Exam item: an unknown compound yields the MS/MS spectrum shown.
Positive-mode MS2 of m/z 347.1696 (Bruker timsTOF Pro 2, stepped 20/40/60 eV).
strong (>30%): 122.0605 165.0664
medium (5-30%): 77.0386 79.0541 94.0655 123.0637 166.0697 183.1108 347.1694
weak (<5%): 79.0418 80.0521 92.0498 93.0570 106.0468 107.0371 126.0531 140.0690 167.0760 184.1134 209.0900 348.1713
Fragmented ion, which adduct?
[M+H]+
Chemical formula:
C15H21F3N4O2
What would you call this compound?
N-[(6-methoxypyridin-2-yl)methyl]-3-methyl-4-(2,2,2-trifluoroethyl)piperazine-1-carboxamide
SMILES:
COc1cccc(CNC(=O)N2CCN(CC(F)(F)F)C(C)C2)n1
